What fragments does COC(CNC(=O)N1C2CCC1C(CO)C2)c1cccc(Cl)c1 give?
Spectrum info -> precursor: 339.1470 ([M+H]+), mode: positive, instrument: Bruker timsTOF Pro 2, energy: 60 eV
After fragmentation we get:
67.055|32
77.039|100
79.055|10
81.071|15
91.055|92
93.070|69
118.066|18
119.073|28
Ion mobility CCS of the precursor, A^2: 176.5
